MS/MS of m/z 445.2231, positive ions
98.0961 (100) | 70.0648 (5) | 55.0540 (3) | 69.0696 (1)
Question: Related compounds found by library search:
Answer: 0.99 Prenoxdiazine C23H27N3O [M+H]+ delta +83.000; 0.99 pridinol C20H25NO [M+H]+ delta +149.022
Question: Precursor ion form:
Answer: [M+H]+
Question: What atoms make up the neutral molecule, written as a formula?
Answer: C26H28N4O3
Question: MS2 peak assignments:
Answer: 98.0961 C6H12N+, 70.0648 C4H8N+
Question: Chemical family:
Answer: Amino acids, peptides, and analogues
Question: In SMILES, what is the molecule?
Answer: COc1ccc2[nH]cc(C=C3C(=O)Nc4ccc(NC(=O)CCN5CCCCC5)cc43)c2c1
Question: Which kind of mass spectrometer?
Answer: Orbitrap ID-X
Question: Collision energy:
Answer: NCE 60%
